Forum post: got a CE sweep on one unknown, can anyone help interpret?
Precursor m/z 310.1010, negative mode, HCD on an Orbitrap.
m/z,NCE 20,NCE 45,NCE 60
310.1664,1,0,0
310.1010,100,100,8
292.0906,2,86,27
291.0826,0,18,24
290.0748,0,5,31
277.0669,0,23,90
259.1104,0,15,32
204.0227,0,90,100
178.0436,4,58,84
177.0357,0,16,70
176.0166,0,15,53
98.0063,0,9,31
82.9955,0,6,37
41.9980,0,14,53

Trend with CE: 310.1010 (C17H16N3OS-) dominant early, 204.0227 (C9H6N3OS-) dominant late.
ADDUCT	[M-H]-
FRAGMENTS	292.0906 C17H14N3S-, 277.0669 C16H11N3S-, 204.0227 C9H6N3OS-, 178.0436 C8H8N3S-, 41.9980 CNO-
FORMULA	C17H17N3OS
NAME	4-ETHYL-N-[2-METHYL-5-(1H-PYRAZOL-5-YL)THIOPHEN-3-YL]BENZAMIDE
SMILES	CCc1ccc(C(=O)Nc2cc(-c3ccn[nH]3)sc2C)cc1
